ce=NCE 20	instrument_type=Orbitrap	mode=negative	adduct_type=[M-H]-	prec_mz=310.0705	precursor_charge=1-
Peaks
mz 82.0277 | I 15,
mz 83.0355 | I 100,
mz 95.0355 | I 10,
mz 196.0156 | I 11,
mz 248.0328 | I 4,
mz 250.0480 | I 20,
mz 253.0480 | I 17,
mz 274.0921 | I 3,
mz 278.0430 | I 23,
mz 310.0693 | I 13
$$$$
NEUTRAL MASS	311.0785
PRECURSOR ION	C12H13ClN5O3-
NEUTRAL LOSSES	CH4O (methanol) to 278.0430
FORMULA	C12H14ClN5O3
RDBE	8
GROUPS	amide, methoxy, aniline nitrogen, benzene ring, aryl chloride
SMILES	COc1cc(CNc2ncn[nH]2)cc(Cl)c1OCC(N)=O
